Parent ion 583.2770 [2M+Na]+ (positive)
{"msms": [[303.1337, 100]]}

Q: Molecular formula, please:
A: C15H16N6
Q: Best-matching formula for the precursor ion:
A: C30H32N12Na+
Q: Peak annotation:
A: 303.1337 C15H16N6Na+
Q: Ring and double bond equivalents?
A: 11
Q: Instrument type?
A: Bruker timsTOF Pro 2
Q: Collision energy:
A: stepped 20/40/60 eV
Q: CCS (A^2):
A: 292.1
